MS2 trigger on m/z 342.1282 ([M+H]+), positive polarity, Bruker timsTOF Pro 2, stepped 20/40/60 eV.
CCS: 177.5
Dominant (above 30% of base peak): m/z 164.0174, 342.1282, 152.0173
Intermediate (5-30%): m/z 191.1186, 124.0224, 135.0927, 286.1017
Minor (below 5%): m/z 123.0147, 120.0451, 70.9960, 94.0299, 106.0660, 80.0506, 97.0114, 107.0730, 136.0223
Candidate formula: C18H19N3O2S. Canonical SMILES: CCC(=O)Nc1ccc(C)c(NCc2cnc(-c3ccco3)s2)c1.
